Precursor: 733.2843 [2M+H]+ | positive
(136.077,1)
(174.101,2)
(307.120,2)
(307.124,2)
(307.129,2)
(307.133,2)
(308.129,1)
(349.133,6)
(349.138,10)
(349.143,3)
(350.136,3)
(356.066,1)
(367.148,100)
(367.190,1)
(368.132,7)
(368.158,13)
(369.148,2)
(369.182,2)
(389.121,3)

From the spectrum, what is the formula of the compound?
C15H21F3N2O5
Suggested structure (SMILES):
O=C(O)CCN(CC1CCCO1)C(=O)C1CC(=O)N(CC(F)(F)F)C1
Instrument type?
Bruker timsTOF Pro 2
CE:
40 eV
CCS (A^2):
251.6
